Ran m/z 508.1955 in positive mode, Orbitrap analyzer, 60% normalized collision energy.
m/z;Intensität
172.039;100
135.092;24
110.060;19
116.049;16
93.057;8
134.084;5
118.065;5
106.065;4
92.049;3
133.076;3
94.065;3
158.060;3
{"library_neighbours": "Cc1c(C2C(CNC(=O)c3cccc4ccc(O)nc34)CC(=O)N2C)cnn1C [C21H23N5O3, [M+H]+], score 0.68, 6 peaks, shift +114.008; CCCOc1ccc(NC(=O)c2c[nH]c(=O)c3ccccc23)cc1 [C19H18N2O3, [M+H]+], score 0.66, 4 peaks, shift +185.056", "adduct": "[M+H]+", "candidate_formulas": "C27H24F3N5O2 (0.0 ppm), C19H26ClF4N9O (-0.5 ppm), C30H26FN5S (-2.1 ppm), C27H27F2N5OS (-4.4 ppm), C19H31ClF5N5OS (+4.8 ppm); 155 CHNOPSFCl formulas within 5 ppm", "formula": "C27H24F3N5O2", "class": "Benzene and substituted derivatives / Anilides", "smiles": "c1cccc(CN2CCN(c3ccc(C(F)(F)F)cc3NC(=O)c3ccc(-c4ccncc4)o3)CC2)n1", "name": "SPHINX31"}
